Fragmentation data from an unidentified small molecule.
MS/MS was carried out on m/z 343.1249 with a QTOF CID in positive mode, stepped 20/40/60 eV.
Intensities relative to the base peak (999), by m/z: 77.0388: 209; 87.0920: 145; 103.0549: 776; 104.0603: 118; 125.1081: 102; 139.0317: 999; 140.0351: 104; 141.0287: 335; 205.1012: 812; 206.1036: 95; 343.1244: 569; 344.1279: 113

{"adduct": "[M+H]+", "neutral_mass": "342.1169", "precursor_ion": "C16H24ClN2O2S+", "fragments": "139.0317 C6H7N2S+, 125.1081 C7H13N2+, 103.0549 C8H7+, 87.0920 C4H11N2+, 77.0388 C6H5+", "diagnostic_ions": "77.0388 = phenyl", "formula": "C16H23ClN2O2S", "rdbe": "6", "groups": "tertiary amine, benzene ring, piperazine, aryl chloride", "smiles": "CC(c1cccc(Cl)c1)N1CCN(C2CCS(=O)(=O)C2)CC1"}
